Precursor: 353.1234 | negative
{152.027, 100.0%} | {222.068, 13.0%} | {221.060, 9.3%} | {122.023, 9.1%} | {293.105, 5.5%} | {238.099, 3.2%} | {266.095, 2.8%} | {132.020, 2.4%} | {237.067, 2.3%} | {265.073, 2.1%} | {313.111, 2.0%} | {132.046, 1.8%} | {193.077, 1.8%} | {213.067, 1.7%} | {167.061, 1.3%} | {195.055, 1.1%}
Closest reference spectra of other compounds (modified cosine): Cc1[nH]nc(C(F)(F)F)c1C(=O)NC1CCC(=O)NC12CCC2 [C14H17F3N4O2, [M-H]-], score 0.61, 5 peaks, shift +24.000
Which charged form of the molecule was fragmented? [M-H]-
Write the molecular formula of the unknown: C16H17F3N4O2
Determine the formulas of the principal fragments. 293.105 C16H13N4O2-, 152.027 C6H3FN3O-
Functional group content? amide; benzene ring; pyrazole; trifluoromethyl
Structure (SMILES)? CCNC(=O)c1ccc(C)c(NC(=O)c2ccnn2CC(F)(F)F)c1
Which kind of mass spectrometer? Bruker timsTOF Pro 2
Collision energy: 40 eV
Collision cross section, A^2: 180.9
